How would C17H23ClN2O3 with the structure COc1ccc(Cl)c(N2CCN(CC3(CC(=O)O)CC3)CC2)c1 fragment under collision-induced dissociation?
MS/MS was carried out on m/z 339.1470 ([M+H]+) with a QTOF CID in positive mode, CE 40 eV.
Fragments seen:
239.0956 73 C12H16ClN2O+
227.0952 987 C11H16ClN2O+
225.0794 143 C11H14ClN2O+
224.0711 107
196.0539 203 C10H11ClNO+
192.1240 77
191.1187 89 C11H15N2O+
184.0530 999 C9H11ClNO+
150.0914 102 C9H12NO+
149.0838 145
95.0498 85 C6H7O+
71.0500 368 C4H7O+
CCS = 182.6
